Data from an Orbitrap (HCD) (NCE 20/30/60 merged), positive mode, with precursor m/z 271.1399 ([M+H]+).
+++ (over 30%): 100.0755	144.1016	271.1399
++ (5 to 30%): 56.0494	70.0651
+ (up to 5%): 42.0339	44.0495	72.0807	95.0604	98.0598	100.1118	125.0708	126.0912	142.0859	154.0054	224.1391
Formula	C11H18N4O4
Name	Morinidazole (R enantiomer)
Smiles	C1CN(CC(O)Cn2c([N+](=O)[O-])cnc2C)CCO1
